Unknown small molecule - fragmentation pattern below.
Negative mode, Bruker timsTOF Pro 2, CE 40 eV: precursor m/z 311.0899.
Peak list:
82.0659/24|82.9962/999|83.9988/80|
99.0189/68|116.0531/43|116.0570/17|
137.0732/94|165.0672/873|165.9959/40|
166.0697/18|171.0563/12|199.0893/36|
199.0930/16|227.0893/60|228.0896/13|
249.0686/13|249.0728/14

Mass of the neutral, [M-H]- basis: 311.0899 + 1.0073 = 312.0972 Da
formula_candidates=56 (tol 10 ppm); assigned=C14H20N2O2S2; error=+1.8 ppm; rdbe=6
Main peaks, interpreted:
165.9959 C7H4NO2S-, loss of C7H15NS
165.0672 C8H9N2O2-, loss of C6H10S2
137.0732 C7H9N2O-, loss of C7H10OS2
116.0531 C5H10NS-, loss of C9H9NO2S
99.0189 C3H3N2O2-, loss of C11H16S2
82.9962 C4H3S-, loss of C10H16N2O2S
These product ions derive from CCSC1CCCC1NC(=O)CNC(=O)c1cccs1, molecular formula C14H20N2O2S2.
